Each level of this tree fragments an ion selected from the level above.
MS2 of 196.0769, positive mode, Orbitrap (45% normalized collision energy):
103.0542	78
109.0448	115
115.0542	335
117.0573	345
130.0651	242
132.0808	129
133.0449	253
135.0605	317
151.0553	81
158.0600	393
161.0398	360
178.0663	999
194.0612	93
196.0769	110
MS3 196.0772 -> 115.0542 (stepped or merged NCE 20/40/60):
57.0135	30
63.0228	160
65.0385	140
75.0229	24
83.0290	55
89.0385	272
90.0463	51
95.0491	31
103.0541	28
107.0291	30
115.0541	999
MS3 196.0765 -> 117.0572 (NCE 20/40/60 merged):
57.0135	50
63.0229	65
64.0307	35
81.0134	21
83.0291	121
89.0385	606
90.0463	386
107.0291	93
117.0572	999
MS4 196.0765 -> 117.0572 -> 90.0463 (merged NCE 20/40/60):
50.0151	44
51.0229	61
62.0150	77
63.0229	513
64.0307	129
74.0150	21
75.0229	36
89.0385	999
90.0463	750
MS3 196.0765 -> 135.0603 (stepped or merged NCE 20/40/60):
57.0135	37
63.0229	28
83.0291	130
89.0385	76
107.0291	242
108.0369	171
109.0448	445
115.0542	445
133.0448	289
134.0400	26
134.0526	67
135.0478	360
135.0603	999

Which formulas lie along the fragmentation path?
C10H11FNO2+ -(CH4FNO2)-> C9H7+
C10H11FNO2+ -(C2H4FO2)-> C8H7N+ -(CHN)-> C7H6+
C10H11FNO2+ -(CH3NO2)-> C9H8F+
- Which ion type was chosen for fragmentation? [M+H]+
- Top-ranked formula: C10H10FNO2
- Proposed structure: O=C(O)c1ccc(F)c2c1CNCC2
